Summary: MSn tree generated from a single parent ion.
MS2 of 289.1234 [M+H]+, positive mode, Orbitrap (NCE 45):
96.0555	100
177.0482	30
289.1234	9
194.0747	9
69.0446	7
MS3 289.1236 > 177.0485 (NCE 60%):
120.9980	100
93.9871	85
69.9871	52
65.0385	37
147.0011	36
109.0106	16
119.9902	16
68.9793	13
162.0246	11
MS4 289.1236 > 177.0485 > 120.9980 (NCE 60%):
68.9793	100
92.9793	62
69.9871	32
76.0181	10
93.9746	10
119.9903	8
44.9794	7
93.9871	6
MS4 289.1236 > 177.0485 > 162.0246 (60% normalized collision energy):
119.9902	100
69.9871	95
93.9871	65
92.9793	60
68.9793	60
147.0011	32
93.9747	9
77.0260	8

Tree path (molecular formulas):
C13H17N6S+ -(C4H8N4)-> C9H9N2S+ -(CH3)-> C8H6N2S+
1. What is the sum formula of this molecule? C13H16N6S
2. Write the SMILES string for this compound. CCc1cc2c(NCc3cnn(C)n3)nc(C)nc2s1
